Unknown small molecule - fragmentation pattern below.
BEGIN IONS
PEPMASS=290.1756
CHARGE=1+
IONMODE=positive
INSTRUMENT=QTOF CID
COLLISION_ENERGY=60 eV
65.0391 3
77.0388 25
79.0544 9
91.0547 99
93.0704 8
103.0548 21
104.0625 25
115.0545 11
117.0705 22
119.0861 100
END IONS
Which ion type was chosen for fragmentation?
[M+H]+
Predicted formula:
C17H23NO3
Structure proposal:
Cc1ccc(CN(C(=O)C2COCCO2)C2CC2)cc1C
